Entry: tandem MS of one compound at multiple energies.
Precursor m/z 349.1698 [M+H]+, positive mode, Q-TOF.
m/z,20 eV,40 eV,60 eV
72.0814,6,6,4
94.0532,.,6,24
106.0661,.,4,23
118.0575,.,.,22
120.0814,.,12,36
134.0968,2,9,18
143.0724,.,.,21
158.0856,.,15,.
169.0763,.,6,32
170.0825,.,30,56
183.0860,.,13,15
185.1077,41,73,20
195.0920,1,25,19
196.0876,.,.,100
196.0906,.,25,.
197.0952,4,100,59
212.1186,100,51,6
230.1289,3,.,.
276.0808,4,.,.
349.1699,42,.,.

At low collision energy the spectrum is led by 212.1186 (C13H14N3+); at high energy, 196.0876 (C12H10N3+) takes over.
formula: C17H24N4O2S
smiles: O=S(=O)(c1cc(C)c(C)c(NCc2ncccn2)c1)N(CC)CC
